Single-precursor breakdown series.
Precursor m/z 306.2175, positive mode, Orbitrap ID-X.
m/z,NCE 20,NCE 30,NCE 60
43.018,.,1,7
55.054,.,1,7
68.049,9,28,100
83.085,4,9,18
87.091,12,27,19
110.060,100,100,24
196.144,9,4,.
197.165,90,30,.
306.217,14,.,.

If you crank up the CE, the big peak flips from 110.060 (C6H8NO+) to 68.049 (C4H6N+).
{"adduct": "[M+H]+", "fragments": "197.165 C11H21N2O+; 110.060 C6H8NO+; 87.091 C4H11N2+; 83.085 C6H11+; 68.049 C4H6N+", "formula": "C17H27N3O2", "smiles": "Cc1noc(C)c1CN1CCN(C(=O)C2CCCCC2)CC1"}
